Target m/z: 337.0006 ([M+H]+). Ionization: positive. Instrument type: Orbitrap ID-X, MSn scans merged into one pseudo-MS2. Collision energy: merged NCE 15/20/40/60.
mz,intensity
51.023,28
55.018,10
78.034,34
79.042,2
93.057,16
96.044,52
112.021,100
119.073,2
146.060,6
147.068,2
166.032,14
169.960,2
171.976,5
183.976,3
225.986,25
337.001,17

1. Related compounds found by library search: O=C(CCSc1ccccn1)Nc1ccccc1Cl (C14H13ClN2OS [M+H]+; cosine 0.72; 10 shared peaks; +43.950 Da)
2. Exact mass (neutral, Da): 335.9932
3. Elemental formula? C14H13BrN2OS
4. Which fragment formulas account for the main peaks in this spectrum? 225.986 C9H9BrNO+; 166.032 C8H8NOS+; 112.021 C5H6NS+; 93.057 C6H7N+; 78.034 C5H4N+
5. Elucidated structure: O=C(CCSc1ccccn1)Nc1ccc(Br)cc1
